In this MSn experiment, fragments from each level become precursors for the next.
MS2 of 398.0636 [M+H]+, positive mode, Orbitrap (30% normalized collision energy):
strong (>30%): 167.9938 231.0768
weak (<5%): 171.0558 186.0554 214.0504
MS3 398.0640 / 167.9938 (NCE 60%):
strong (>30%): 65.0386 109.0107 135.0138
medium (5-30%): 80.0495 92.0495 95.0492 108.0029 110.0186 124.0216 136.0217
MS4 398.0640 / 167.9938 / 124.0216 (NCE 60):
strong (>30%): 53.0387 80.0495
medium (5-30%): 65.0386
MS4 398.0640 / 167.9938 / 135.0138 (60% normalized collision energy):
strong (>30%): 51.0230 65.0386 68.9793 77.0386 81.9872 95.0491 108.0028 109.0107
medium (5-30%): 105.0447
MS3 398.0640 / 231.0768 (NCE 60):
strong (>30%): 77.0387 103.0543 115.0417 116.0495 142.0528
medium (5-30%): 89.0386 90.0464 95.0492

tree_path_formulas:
C19H16N3O3S2+, minus C12H10N2O3 gives C7H6NS2+, minus CS gives C6H6NS+
C19H16N3O3S2+, minus C12H10N2O3 gives C7H6NS2+, minus HS gives C7H5NS+
C19H16N3O3S2+, minus C7H5NS2 gives C12H11N2O3+
1. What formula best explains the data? C19H15N3O3S2
2. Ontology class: Hydroxycinnamic acids and derivatives
3. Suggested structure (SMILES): COc1cc(C=C(C#N)C(N)=O)cc(CSc2nc3ccccc3s2)c1O
4. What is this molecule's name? Tyrphostin AG 825
